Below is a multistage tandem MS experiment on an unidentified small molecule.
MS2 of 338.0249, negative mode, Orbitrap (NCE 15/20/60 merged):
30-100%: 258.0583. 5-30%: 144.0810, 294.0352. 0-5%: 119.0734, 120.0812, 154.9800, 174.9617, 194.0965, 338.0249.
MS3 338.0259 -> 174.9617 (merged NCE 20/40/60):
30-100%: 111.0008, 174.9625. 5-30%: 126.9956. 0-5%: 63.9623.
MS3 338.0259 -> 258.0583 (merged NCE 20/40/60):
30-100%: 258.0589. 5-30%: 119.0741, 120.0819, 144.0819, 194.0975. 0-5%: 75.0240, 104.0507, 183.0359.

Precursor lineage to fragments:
C15H13ClNO4S- -(C9H9NO2)-> C6H4ClO2S-
C15H13ClNO4S- -(CHClO2)-> C14H12NO2S-
- Precursor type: [M-H]-
- Top-ranked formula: C15H14ClNO4S
- Identify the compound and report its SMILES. Cc1ccc(NS(=O)(=O)c2ccc(Cl)c(C(=O)O)c2)cc1C
